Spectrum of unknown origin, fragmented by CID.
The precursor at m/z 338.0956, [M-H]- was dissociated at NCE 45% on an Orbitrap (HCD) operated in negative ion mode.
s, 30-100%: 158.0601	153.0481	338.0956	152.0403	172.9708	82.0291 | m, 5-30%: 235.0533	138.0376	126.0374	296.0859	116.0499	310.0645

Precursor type [M-H]-; M(neutral) = 338.0956 + 1.0073 = 339.1029 Da.
Candidate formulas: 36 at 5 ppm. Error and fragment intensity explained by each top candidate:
C13H17F4N3OS +0.1 ppm, 80%
C18H17N3O2S -3.7 ppm, 89%
C9H19FN7O2PS -4.1 ppm, 89%
Fragment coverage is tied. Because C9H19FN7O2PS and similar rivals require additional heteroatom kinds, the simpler C18H17N3O2S is chosen (-3.7 ppm; RDBE 12).
Taking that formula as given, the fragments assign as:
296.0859 C16H14N3OS-, loss of C2H2O
158.0601 C10H8NO-, loss of C8H8N2OS
153.0481 C7H9N2S-, loss of C11H7NO2
152.0403 C7H8N2S-, loss of C11H8NO2
138.0376 C7H8NS-, loss of C11H8N2O2
126.0374 C6H8NS-, loss of C12H8N2O2
82.0291 C4H4NO-, loss of C14H12N2OS
Fragment-to-structure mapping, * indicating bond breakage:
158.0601 *c1c(-c2ccccc2)noc1C
153.0481 *Nc1nc2c(s1)CCCC2
152.0403 *Nc1nc2c(s1)CCCC2
138.0376 *c1nc2c(s1)CCCC2
Matched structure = 5-methyl-3-phenyl-N-(4,5,6,7-tetrahydro-1,3-benzothiazol-2-yl)-1,2-oxazole-4-carboxamide, C18H17N3O2S, Cc1onc(-c2ccccc2)c1C(=O)Nc1nc2c(s1)CCCC2
Some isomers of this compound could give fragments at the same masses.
